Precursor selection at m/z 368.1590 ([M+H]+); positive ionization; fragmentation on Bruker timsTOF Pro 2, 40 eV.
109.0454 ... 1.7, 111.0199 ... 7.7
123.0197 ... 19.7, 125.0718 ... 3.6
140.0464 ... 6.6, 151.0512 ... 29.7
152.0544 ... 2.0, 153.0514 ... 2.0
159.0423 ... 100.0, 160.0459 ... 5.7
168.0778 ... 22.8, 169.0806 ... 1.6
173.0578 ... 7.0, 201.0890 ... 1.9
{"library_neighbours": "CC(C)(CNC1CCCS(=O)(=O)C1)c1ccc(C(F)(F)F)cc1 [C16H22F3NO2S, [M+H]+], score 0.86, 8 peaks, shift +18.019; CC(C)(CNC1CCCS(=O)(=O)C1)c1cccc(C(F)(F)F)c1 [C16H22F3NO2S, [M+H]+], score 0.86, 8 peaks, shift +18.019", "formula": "C18H20F3N3O2", "precursor_ion": "C18H21F3N3O2+", "smiles": "CC(C)C(NC(=O)c1cnn2c1OCCC2)c1cccc(C(F)(F)F)c1"}
